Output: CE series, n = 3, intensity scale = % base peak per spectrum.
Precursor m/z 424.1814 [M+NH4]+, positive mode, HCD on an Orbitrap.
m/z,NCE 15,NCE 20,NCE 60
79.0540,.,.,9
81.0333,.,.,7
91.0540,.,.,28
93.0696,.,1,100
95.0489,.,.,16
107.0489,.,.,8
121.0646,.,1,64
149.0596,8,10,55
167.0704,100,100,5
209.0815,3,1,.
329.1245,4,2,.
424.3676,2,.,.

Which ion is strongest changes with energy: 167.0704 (C9H11O3+) at the low end, 93.0696 (C7H9+) at the high end.
FORMULA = C17H26O11
CLASS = Terpene glycosides
NP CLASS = Terpenoids; Monoterpenoids
SMILES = CC(=O)OC1(C)CC(O)C2(O)C=COC(OC3OC(CO)C(O)C(O)C3O)C12
NAME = 8-O-Acetylharpagide
REPORTED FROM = Ajuga decumbens, Ajuga reptans, Scrophularia scorodonia, Ajuga taiwanensis and 45 more
